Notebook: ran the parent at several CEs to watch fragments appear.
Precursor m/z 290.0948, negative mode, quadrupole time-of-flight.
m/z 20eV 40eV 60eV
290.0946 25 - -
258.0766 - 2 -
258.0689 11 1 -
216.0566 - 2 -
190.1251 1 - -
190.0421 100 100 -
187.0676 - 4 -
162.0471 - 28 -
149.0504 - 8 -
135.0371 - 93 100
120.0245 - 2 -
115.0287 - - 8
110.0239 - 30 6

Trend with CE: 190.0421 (C9H5FN3O-) dominant early, 135.0371 (C7H4FN2-) dominant late.
Ion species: [M-H]-
Note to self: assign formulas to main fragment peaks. 258.0689 C13H9FN3O2-; 190.0421 C9H5FN3O-; 162.0471 C8H5FN3-; 135.0371 C7H4FN2-; 110.0239 C5H4NO2-
Chemical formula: C14H14FN3O3
Name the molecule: methyl 1-{[(5-fluoro-1H-1,3-benzodiazol-2-yl)methyl]carbamoyl}cyclopropane-1-carboxylate
Elucidated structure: C(NC(=O)C1(C(=O)OC)CC1)c1nc2cc(F)ccc2[nH]1
